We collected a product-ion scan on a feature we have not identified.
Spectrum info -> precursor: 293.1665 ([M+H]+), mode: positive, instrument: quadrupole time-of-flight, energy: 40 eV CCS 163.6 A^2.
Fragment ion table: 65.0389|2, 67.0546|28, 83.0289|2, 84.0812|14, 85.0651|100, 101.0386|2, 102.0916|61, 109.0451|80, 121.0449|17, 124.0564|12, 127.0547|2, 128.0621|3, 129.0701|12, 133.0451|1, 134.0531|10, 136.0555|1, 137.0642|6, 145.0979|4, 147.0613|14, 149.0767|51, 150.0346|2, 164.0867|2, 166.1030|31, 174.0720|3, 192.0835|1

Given [M+H]+, one obtains M = 293.1665 - 1.0073 = 292.1592 Da.
We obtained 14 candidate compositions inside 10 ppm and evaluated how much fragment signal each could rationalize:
C16H21FN2O2 +1.8 ppm, 100%
C19H20N2O +5.7 ppm, 49%
C9H18F2N8O +7.1 ppm, 94%
C11H24N4O3S +7.9 ppm, 57%
C16H21FN2O2 accounts for m/z 145.0979 as C6H13N2O2+, something the runner-up C9H18F2N8O cannot do.
Selected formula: C16H21FN2O2 (error +1.8 ppm, RDBE 7).
Interpreting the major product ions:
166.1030 C10H13FN+, loss of C6H9NO2
149.0767 C10H10F+, loss of C6H12N2O2
109.0451 C7H6F+, loss of C9H16N2O2; fluorobenzyl
102.0916 C5H12NO+, loss of C11H10FNO
85.0651 C5H9O+, loss of C11H13FN2O
Structural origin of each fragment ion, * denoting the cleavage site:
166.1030 *NCC1(c2cccc(F)c2)CC1
149.0767 *CC1(c2cccc(F)c2)CC1
102.0916 *NC1CCCOC1
85.0651 *C1CCCOC1
Structure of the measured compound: 3-{[1-(3-fluorophenyl)cyclopropyl]methyl}-1-(oxan-3-yl)urea, C16H21FN2O2, O=C(NCC1(c2cccc(F)c2)CC1)NC1CCCOC1.
